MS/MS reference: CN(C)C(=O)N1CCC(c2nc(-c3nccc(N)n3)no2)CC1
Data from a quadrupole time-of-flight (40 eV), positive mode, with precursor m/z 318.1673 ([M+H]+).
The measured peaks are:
<peaks>
67.055 / 13 = C5H7+,
72.045 / 28 = C3H6NO+,
94.041 / 34 = C4H4N3+,
110.061 / 16 = C6H8NO+,
121.052 / 17 = C5H5N4+,
136.062 / 48 = C5H6N5+,
137.048 / 28,
162.041 / 11 = C6H4N5O+,
202.109 / 5 = C10H12N5+,
203.081 / 20,
216.089 / 7 = C10H10N5O+,
273.110 / 100 = C12H13N6O2+
</peaks>
CCS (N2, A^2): 170.5
